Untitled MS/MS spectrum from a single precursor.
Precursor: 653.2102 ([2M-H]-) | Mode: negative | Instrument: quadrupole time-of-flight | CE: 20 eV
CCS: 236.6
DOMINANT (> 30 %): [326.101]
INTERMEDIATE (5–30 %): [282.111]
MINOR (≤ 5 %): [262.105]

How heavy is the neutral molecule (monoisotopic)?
327.1082
Which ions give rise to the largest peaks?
326.101 C16H15F3NO3-; 282.111 C15H15F3NO-; 262.105 C15H14F2NO-
Formula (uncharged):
C16H16F3NO3
Groups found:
carboxylic acid, amide, benzene ring, pyrrolidine, trifluoromethyl
In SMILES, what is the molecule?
O=C(c1ccc2c(c1)CCC2)N1CCC(C(=O)O)(C(F)(F)F)C1
